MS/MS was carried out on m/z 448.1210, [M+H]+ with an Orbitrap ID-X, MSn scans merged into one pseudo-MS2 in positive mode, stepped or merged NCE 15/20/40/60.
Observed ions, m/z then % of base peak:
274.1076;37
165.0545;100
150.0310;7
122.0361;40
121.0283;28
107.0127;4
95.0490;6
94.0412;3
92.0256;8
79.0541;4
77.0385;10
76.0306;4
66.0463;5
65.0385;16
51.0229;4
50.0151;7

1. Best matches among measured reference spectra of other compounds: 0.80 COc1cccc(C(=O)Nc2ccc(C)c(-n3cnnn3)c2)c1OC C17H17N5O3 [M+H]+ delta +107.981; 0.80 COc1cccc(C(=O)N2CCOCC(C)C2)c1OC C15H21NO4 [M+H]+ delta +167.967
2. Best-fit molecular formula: C22H22FNO6S
3. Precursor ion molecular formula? C22H23FNO6S+
4. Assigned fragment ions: 274.1076 C15H16NO4+, 165.0545 C9H9O3+, 122.0361 C7H6O2+, 121.0283 C7H5O2+, 65.0385 C5H5+
5. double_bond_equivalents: 12
6. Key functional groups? amide, sulfone, methoxy, benzene ring, furan, aryl fluoride
7. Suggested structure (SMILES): COc1cccc(C(=O)NCC(c2ccco2)S(=O)(=O)c2ccc(F)c(C)c2)c1OC
